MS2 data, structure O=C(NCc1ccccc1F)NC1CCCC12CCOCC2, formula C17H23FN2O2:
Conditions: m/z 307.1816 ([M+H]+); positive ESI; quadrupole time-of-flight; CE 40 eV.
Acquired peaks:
strong (>30%): 95.0861 [C7H11+] 109.0455 [C7H6F+]
medium (5-30%): 93.0706 121.1020 139.1128 [C9H15O+]
weak (<5%): 79.0547 [C6H7+] 109.1019 [C8H13+]
CCS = 167.0
